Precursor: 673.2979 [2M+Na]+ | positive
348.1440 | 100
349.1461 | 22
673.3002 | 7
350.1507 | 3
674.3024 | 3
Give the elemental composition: C17H19N5O2. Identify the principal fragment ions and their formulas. 348.1440 C17H19N5NaO2+. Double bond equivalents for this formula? 11. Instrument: Bruker timsTOF Pro 2. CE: 20 eV. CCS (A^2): 255.2.
